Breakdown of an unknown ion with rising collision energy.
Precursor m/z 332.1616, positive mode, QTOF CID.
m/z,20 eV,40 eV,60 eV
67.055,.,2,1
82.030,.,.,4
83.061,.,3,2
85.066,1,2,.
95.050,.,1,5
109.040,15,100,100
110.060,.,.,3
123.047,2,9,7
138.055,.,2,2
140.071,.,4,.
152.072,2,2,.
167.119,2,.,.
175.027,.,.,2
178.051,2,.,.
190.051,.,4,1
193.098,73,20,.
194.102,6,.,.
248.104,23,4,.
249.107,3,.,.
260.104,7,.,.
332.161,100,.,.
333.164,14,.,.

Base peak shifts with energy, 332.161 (C17H22N3O4+) first, then 109.040 (C5H5N2O+) at the top of the ramp.
{"adduct": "[M+H]+", "fragments": "248.104 C12H14N3O3+, 193.098 C10H13N2O2+, 109.040 C5H5N2O+", "formula": "C17H21N3O4", "smiles": "COc1ccc(O)c(NC(=O)c2cnn(C3CCOCC3)c2C)c1"}
